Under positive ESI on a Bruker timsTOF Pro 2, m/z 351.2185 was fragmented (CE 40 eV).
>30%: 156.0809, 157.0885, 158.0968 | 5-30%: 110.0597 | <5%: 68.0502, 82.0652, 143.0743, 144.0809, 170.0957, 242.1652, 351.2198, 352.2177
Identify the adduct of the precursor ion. [M+H]+
Mass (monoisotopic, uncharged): 350.2107
Deduce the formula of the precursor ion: C21H27N4O+
Exercise: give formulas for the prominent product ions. 158.0968 C11H12N+; 157.0885 C11H11N+; 156.0809 C11H10N+
Which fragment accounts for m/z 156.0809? C11H10N+
Seeing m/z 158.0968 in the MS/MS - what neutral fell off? C10H15N3O
Empirical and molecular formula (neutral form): C21H26N4O
Equivalents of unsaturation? 11
Functional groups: tertiary amine; benzene ring; pyridine; piperazine
Resolved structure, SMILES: Cc1ccc2cc(CN3CCN(Cc4c(C)noc4C)CC3)ccc2n1
